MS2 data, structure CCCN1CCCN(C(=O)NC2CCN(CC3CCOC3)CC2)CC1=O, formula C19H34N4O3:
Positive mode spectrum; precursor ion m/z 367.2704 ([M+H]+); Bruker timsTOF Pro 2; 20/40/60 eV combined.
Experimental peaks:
high (>30%): [98.097 / 211.145 / 367.271]
mid (5-30%): [139.087 / 155.119]
low (<5%): [70.065 / 72.081 / 86.096 / 96.081 / 129.139 / 157.134 / 168.139]
